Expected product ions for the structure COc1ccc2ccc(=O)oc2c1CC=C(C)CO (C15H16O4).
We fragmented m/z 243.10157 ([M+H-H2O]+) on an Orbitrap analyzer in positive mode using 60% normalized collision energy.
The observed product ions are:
ProductMz | height
----- | -----
91.05388 | 0.16
103.05386 | 0.40
115.05392 | 0.21
117.06952 | 0.13
128.06171 | 0.13
131.04880 | 1.00
145.06447 | 0.07
185.05952 | 0.07
